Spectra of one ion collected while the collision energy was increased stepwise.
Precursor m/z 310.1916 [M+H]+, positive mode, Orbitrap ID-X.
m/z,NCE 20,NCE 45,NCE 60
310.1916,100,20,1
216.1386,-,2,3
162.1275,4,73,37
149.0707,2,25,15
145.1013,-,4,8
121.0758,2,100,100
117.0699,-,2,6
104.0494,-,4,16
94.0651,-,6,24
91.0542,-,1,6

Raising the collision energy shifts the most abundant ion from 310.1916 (C19H24N3O+) to 121.0758 (C7H9N2+).
Question: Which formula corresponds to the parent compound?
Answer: C19H23N3O
Question: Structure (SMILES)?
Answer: O=C(C1CCc2nc[nH]c2C1)N1CCC(Cc2ccccc2)C1
